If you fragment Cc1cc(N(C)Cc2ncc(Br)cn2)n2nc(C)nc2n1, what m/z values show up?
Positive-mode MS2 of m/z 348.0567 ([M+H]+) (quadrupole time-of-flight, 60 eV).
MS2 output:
major | 176.0936 109.0640
moderate | 184.9720 148.0751 147.0678 136.0748 135.0670 123.0668 108.0558 107.0487 93.0456 82.0531
minor | 233.9667 172.9714 171.9631 170.9553 158.9551 106.0403 82.0401 81.0458
Ion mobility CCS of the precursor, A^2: 171.0
